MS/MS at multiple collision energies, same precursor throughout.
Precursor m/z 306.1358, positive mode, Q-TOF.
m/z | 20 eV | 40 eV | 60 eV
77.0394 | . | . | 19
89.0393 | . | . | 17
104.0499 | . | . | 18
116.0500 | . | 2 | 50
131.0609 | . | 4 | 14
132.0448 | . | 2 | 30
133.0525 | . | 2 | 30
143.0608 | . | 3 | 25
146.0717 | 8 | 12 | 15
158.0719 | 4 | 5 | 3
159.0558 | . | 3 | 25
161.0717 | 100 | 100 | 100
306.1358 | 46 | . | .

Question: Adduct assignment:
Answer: [M+H]+
Question: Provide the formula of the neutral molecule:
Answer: C17H15N5O
Question: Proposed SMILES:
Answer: O=C1NCc2cccc(NCc3ncnn3-c3ccccc3)c21
Question: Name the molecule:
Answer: 7-{[(1-phenyl-1H-1,2,4-triazol-5-yl)methyl]amino}-2,3-dihydro-1H-isoindol-1-one
